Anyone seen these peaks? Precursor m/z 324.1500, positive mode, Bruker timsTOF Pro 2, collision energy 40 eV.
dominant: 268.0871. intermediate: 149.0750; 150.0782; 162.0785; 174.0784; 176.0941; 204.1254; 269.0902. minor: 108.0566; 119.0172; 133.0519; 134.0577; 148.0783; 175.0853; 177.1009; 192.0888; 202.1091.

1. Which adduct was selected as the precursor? [M+H]+
2. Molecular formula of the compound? C14H21N5O2S
3. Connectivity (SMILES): Cc1nc(N2CCS(=O)(=O)CC2)c2cnn(C(C)(C)C)c2n1
